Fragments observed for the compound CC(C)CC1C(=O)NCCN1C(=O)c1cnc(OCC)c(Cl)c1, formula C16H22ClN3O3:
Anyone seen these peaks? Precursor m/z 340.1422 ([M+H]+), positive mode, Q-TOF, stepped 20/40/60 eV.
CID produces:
72.985 10
86.097 3 C5H12N+
99.996 4 C4H3ClN+
112.113 2 C7H14N+
127.990 21 C5H3ClNO+
155.985 91 C6H3ClNO2+
184.017 12 C8H7ClNO2+
199.027 100 C8H8ClN2O2+
227.059 71 C10H12ClN2O2+
284.117 20 C13H19ClN3O2+
312.113 7 C14H19ClN3O3+
312.148 46 C15H23ClN3O2+
340.143 12 C16H23ClN3O3+
